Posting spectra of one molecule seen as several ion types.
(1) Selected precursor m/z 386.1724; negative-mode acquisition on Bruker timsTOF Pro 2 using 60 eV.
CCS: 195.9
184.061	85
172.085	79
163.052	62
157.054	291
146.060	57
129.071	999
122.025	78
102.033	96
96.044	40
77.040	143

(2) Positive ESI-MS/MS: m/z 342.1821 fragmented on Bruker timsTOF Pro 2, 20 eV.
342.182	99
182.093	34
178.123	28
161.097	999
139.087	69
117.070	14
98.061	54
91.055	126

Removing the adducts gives 341.1742 from 386.1724 as [M+HCOO]-; 341.1748 from 342.1821 as [M+H]+.
1. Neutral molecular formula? C19H23N3O3
2. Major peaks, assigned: from the [M+HCOO]- precursor, 157.054 C10H7NO-; 129.071 C10H9-; 122.025 C6H4NO2-; 102.033 C7H4N-; 77.040 C6H5-
3. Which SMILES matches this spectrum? Cc1noc(C2CC2)c1NC(=O)NC(c1ccccc1)C1CCCO1
4. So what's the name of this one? 3-(5-cyclopropyl-3-methyl-1,2-oxazol-4-yl)-1-[(oxolan-2-yl)(phenyl)methyl]urea
